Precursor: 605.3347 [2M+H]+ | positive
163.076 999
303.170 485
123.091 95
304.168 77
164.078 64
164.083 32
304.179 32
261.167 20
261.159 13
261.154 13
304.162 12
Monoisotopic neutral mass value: 302.1630. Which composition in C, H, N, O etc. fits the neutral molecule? C17H22N2O3. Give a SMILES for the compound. COc1c(C)cc(C(=O)N2C3CCC2CC(=O)NC3)cc1C. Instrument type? Bruker timsTOF Pro 2. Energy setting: 40 eV. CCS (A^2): 241.3.
